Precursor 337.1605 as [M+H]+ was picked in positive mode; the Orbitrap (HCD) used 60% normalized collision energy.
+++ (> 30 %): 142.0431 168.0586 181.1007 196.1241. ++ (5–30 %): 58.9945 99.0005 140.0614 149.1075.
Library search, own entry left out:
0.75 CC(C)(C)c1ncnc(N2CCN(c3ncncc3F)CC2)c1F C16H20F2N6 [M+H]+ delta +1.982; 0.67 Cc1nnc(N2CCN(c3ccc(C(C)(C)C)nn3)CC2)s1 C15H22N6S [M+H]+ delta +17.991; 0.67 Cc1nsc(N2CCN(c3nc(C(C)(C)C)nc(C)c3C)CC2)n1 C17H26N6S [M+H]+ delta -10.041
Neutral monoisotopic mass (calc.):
336.1532
Elemental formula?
C15H21FN6S
What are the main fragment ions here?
196.1241 C10H15FN3+; 168.0586 C7H10N3S+; 142.0431 C5H8N3S+
Functional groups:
piperazine, pyrimidine, aryl fluoride
Proposed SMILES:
Cc1nnc(N2CCN(c3ncnc(C(C)(C)C)c3F)CC2)s1
